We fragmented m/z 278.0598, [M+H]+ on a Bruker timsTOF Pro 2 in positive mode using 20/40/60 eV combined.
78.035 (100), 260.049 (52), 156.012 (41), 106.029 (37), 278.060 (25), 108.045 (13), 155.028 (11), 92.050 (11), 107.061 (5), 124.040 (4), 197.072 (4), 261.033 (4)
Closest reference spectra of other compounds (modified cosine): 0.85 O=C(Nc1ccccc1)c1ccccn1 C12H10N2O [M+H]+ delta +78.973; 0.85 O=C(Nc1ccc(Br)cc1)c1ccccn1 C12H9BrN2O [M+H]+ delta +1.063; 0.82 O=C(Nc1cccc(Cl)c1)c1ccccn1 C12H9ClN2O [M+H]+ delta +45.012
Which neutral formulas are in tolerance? C12H11N3O3S (+1.5 ppm), C13H4FN7 (+4.7 ppm), C8H10F2N5O2P (-5.4 ppm), C6H14Cl2FN5O2 (+6.0 ppm), C10H8FN7S (-7.5 ppm); 44 CHNOPSFCl formulas within 10 ppm
What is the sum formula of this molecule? C12H11N3O3S
Formula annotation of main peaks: 260.049 C12H10N3O2S+, 156.012 C6H6NO2S+, 78.035 C5H4N+
Annotated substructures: amide, sulfonamide, benzene ring, pyridine
Give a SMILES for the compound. NS(=O)(=O)c1ccc(NC(=O)c2ccccn2)cc1
